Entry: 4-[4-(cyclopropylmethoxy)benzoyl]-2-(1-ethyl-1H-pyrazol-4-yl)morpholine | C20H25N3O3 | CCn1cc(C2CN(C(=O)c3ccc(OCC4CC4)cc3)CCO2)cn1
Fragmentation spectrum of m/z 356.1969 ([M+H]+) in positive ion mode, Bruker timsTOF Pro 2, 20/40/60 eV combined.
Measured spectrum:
93.0342 (10, C6H5O+), 95.0246 (9, C4H3N2O+), 121.0292 (100, C7H5O2+), 123.0560 (26, C6H7N2O+), 167.0822 (5), 175.0764 (40, C11H11O2+), 215.1189 (12), 260.1295 (9, C15H18NO3+), 269.1659 (11), 285.1610 (4), 356.1980 (52, C20H26N3O3+)
CCS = 197.4
